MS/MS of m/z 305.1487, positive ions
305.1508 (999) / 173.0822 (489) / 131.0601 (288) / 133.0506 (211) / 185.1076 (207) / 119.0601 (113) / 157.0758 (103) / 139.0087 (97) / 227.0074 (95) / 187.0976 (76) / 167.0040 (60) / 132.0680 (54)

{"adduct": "[M+Na]+", "candidate_formulas": "C17H21F3 (-0.2 ppm), C12H27O5P (-0.5 ppm), C15H18N6 (+0.7 ppm), C13H27ClO4 (-1.1 ppm), C14H28ClFS (+3.7 ppm); 9 CHNOPSFCl formulas within 5 ppm", "formula": "C15H18N6", "smiles": "CCC(CC)Nc1ccc2nnc(-c3ccccn3)n2n1", "instrument": "Orbitrap ID-X", "collision_energy": "stepped or merged NCE 20/45/60"}
